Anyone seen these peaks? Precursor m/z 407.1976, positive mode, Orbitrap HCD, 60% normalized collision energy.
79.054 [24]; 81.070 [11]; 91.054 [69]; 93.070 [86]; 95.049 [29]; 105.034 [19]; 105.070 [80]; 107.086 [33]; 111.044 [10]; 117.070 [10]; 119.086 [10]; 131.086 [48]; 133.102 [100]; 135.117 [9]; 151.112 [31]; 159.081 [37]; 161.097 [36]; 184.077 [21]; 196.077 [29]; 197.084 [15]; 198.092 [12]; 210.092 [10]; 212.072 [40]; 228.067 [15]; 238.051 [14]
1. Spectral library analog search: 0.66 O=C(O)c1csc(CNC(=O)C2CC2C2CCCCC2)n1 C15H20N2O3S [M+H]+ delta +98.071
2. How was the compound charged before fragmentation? [M+H]+
3. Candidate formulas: C12H29F2N6O5P (-0.5 ppm), C24H26N2O4 (+2.6 ppm), C19H27ClN6O2 (+4.7 ppm); 55 CHNOPSFCl formulas within 5 ppm
4. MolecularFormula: C24H26N2O4
5. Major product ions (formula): 133.102 C10H13+, 131.086 C10H11+, 105.070 C8H9+, 93.070 C7H9+, 91.054 C7H7+
6. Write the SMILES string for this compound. OC12CC3CC(C1)CC(C(=O)Nc1ccc(Oc4cccc(C(N)=O)c4)cc1)(C3)C2
